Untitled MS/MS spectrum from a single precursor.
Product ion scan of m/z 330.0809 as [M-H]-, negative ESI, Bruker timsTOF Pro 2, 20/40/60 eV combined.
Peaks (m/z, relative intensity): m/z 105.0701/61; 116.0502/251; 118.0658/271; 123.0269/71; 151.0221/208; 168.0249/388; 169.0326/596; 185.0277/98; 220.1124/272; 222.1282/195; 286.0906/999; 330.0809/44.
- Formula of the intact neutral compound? C17H17NO4S
- Candidate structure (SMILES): c1cc(C)cc(S(=O)(=O)N2CCc3cccc(C(=O)O)c32)c1C
